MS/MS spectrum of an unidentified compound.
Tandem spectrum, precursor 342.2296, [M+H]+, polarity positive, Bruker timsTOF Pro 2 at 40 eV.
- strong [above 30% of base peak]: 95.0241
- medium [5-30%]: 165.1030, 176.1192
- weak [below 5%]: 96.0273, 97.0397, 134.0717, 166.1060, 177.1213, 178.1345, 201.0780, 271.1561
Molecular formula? C19H27N5O
Give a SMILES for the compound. C1CCCN1c1ncccc1N(C)C(=O)c1ccn(C(CC)CC)n1
